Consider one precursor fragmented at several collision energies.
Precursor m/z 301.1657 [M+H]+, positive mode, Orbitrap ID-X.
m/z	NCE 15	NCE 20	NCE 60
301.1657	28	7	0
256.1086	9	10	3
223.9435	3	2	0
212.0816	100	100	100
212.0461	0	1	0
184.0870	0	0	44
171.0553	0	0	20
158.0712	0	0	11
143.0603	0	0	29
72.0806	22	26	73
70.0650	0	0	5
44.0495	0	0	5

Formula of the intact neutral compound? C16H20N4O2. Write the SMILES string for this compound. Cc1nn2c3ccccc3n(C)c2c1C(=O)OCCN(C)C. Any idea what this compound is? 2-(dimethylamino)ethyl 2,4-dimethyl-4H-pyrazolo[1,5-a]benzimidazole-3-carboxylate.
